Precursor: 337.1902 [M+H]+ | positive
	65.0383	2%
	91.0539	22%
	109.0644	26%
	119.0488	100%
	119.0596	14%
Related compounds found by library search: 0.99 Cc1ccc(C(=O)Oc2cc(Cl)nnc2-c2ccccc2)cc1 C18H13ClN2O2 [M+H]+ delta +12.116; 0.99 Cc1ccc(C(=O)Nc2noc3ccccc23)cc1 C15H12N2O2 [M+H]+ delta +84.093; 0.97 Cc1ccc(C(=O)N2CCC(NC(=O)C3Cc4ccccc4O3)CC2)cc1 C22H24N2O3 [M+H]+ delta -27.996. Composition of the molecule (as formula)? C21H24N2O2. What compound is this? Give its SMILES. Cc1cccc(C(=O)N2CCCN(C(=O)c3cccc(C)c3)CC2)c1. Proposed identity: 1,4-Bis(3-methylbenzoyl)-1,4-diazepane. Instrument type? Orbitrap ID-X. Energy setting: NCE 60%.
